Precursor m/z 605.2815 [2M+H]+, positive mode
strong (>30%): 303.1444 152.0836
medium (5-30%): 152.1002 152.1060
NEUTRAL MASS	302.1379
FORMULA	C15H18N4O3
SMILES	Cc1nn(C)c(C)c1NC(=O)NCc1cccc(C(=O)O)c1
INSTRUMENT	Bruker timsTOF Pro 2
COLLISION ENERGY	40 eV
CCS	236.4
